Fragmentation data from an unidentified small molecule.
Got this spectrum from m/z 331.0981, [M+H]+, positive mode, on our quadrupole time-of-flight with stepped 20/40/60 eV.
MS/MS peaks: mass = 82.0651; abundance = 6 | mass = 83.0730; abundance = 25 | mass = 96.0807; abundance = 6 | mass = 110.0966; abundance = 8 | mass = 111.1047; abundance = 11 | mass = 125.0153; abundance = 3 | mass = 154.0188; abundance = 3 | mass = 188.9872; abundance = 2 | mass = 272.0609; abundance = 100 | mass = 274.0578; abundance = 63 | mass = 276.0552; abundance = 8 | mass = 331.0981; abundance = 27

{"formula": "C15H20Cl2N2O2", "smiles": "c1(OCCN2CCCCC2C(=O)NC)cc(Cl)cc(Cl)c1"}
